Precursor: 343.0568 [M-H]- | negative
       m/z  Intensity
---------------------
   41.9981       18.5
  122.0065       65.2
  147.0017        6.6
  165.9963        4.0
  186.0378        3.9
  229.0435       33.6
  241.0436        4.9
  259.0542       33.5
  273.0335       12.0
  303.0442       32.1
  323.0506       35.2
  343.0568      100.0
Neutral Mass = 344.0642
Formula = C14H14F2N2O4S
Fragments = 323.0506 C14H12FN2O4S-; 259.0542 C13H11N2O2S-; 122.0065 C6H4NS-
Diagnostic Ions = 41.9981 = cyanate
Groups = carboxylic acid, amide, thiophene
Smiles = O=C(NC1CCOCCC1(F)F)c1cc2sc(C(=O)O)cc2[nH]1
Instrument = Orbitrap ID-X
Collision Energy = NCE 20/30/60 merged
